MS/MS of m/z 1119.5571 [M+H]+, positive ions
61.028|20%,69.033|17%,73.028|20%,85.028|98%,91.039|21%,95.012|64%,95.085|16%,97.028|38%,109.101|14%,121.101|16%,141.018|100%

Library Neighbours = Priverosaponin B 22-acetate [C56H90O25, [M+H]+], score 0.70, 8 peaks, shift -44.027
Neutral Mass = 1118.5509
Formula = C54H86O24
Fragments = 141.018 C6H5O4+; 97.028 C5H5O2+; 95.012 C5H3O2+; 91.039 C3H7O3+; 85.028 C4H5O2+; 73.028 C3H5O2+; 69.033 C4H5O+; 61.028 C2H5O2+
Class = Prenol lipids / Terpene glycosides
Smiles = CC1(C)CCC2(C(=O)OC3OC(CO)C(O)C(O)C3O)CCC3(C)C(=CCC4C5(C)CCC(OC6OC(C(=O)O)C(OC7OC(CO)C(O)C(O)C7O)C(OC7OC(CO)C(O)C(O)C7O)C6O)C(C)(C)C5CCC43C)C2C1
Instrument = Orbitrap ID-X
Collision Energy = NCE 60
